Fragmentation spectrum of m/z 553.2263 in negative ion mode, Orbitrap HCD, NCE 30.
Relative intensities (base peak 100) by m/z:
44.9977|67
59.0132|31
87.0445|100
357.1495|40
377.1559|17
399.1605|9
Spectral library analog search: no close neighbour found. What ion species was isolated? [M+HCOO]-. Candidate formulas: C31H29FN4O2 (+1.3 ppm), C27H34F2O7 (+1.6 ppm), C22H35ClF2N4O5 (+3.3 ppm), C24H39Cl2F5O (-3.4 ppm), C16H33F4N8O4P (-3.5 ppm); 153 CHNOPSFCl formulas within 5 ppm. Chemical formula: C27H34F2O7. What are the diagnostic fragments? 59.0132 = acetate or sugar cross-ring ion. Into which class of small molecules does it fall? Pregnane steroids. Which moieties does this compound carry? ester; ketone; alcohol; steroid-type tetracycle. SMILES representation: FC12C(O)CC3(C)C(CCC3(OC(=O)CCC)C(=O)COC(C)=O)C1CC(F)C1=CC(=O)C=CC12C. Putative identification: difluprednate.
